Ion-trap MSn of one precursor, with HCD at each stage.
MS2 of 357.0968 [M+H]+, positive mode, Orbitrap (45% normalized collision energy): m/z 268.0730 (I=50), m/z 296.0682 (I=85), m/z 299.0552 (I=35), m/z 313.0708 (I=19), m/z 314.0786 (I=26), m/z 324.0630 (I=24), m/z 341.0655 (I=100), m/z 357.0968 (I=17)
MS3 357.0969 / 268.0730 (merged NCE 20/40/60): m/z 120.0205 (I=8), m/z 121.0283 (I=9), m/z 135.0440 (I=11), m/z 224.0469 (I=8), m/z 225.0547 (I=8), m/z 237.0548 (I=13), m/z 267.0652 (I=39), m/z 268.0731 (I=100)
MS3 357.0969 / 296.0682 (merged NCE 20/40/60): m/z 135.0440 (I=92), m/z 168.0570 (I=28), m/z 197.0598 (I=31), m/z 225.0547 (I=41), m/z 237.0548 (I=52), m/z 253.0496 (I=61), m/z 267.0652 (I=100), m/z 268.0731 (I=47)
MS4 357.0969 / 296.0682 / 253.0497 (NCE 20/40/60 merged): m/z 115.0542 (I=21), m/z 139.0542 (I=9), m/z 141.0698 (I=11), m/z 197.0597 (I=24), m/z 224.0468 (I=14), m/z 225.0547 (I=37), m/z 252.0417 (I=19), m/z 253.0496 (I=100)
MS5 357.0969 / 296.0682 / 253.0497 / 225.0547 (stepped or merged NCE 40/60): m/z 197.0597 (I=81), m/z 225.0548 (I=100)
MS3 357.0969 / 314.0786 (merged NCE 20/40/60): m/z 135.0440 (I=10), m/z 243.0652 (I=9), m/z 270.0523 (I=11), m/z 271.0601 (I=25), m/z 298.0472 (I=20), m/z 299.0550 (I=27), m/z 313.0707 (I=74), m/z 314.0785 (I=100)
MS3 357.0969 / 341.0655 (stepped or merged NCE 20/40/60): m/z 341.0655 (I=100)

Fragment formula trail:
C19H17O7+, minus C3H5O3 gives C16H12O4+
C19H17O7+, minus C2H5O2 gives C17H12O5+, minus C2H3O gives C15H9O4+, minus CO gives C14H9O3+
C19H17O7+, minus C2H3O gives C17H14O6+
C19H17O7+, minus CH4 gives C18H13O7+
1. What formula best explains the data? C19H16O7
2. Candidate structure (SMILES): COc1ccc(-c2oc3cc4c(c(OC)c3c(=O)c2OC)OCO4)cc1
